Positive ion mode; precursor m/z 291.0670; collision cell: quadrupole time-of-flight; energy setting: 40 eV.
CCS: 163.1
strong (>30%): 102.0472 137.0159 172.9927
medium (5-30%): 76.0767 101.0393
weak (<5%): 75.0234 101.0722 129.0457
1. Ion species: [M+H]+
2. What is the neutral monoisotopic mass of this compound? 290.0589
3. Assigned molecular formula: C12H16Cl2N2O2
4. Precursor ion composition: C12H17Cl2N2O2+
5. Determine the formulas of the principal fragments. 172.9927 C8H7Cl2+, 137.0159 C8H6Cl+, 102.0472 C8H6+, 101.0393 C8H5+, 76.0767 C3H10NO+
6. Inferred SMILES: CC(O)CNC(=O)NC(C)c1cc(Cl)ccc1Cl
7. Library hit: 1-[(1S)-1-(2,5-dichlorophenyl)ethyl]-3-[(2R)-2-hydroxypropyl]urea
